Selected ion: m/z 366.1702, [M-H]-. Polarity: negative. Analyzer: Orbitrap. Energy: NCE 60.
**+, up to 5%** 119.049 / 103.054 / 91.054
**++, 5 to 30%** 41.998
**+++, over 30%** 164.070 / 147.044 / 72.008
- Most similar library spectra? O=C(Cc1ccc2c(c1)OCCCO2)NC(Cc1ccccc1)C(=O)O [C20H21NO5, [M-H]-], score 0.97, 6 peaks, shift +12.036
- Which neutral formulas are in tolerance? C12H23F2N7O4 (-1.3 ppm), C15H22FN7O3 (+1.8 ppm), C22H25NO4 (-2.4 ppm), C14H27ClFN5O3 (-3.2 ppm); 29 CHNOPSFCl formulas within 5 ppm
- Predicted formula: C22H25NO4
- Enter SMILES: CC1(C)CCc2cc(CC(=O)NC(Cc3ccccc3)C(=O)O)ccc2O1
